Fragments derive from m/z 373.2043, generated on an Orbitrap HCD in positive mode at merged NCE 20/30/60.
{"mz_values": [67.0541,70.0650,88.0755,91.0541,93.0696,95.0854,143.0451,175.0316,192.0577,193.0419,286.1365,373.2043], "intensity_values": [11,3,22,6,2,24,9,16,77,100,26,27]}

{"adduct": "[M+H]+", "candidate_formulas": "C13H25FN10S (+0.5 ppm), C17H26F2N4O3 (-0.7 ppm), C10H26F2N10OS (-2.6 ppm), C12H29FN6O4S (+4.1 ppm); 31 CHNOPSFCl formulas within 5 ppm", "formula": "C17H26F2N4O3", "fragments": "286.1365 C13H18F2N3O2+, 192.0577 C6H8F2N3O2+, 175.0316 C6H5F2N2O2+, 95.0854 C7H11+, 91.0541 C7H7+, 88.0755 C4H10NO+, 70.0650 C4H8N+, 67.0541 C5H7+", "neutral_losses": "C4H9NO (morpholine) to 286.1365", "smiles": "Cn1nc(C(=O)NCC2(N3CCOCC3)CCCCC2)cc1OC(F)F"}
